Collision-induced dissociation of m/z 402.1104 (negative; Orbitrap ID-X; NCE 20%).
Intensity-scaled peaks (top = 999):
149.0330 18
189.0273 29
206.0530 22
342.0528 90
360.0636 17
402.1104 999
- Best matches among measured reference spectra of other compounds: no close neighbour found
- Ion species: [M-H]-
- Calc. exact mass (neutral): 403.1177
- From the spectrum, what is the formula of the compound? C17H20F3N3O3S
- Count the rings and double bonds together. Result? 8
- Identify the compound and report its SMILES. Cc1sc(NC(=O)Cn2nc(C(F)(F)F)cc2C)c(C(=O)OC(C)C)c1C
